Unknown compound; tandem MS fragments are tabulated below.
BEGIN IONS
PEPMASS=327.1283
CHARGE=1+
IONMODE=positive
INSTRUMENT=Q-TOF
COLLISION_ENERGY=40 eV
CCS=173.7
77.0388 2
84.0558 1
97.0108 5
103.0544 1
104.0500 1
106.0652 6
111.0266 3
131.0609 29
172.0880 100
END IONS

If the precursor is [M+H]+, then M = 327.1283 - 1.0073 = 326.1210 Da.
Of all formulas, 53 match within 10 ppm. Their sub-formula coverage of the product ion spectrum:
C17H18N4OS +2.7 ppm, 100%
C14H16F2N4O3 +6.1 ppm, 100%
C10H15FN10S +7.5 ppm, 100%
Fragment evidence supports C17H18N4OS and C14H16F2N4O3 equally; accepted formula C17H18N4OS at +2.7 ppm with RDBE 11.
Annotated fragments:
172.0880 C10H10N3+, loss of C7H9NOS
111.0266 C6H7S+, loss of C11H12N4O
106.0652 C7H8N+, loss of C10H11N3OS
97.0108 C5H5S+, loss of C12H14N4O
The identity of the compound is Cc1nc(C(NC(=O)CCc2ccsc2)c2ccccc2)n[nH]1, formula C17H18N4OS.
